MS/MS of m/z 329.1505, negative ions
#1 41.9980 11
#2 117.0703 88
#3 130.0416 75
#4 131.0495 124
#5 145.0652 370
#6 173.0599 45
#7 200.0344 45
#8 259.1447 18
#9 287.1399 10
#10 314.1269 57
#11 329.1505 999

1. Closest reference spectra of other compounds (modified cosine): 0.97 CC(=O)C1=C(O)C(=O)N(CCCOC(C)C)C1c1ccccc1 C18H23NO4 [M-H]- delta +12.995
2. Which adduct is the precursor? [M-H]-
3. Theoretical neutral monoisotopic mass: 330.1580
4. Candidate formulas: C16H24F2N2OS (+0.1 ppm), C18H22N2O4 (-0.5 ppm), C8H24Cl2N10 (+4.6 ppm), C9H21F3N8S (+4.8 ppm), C14H29F2O2PS (-4.9 ppm); 24 CHNOPSFCl formulas within 5 ppm
5. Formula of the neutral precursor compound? C18H22N2O4
6. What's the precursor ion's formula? C18H21N2O4-
7. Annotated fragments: 145.0652 C10H9O-; 131.0495 C9H7O-; 117.0703 C9H9-
8. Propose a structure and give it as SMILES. C(C)(=O)C1=C(O)C(=O)N(CCN2CCOCC2)C1c1ccccc1
9. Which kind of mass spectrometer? Orbitrap ID-X
10. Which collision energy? merged NCE 20/45/60
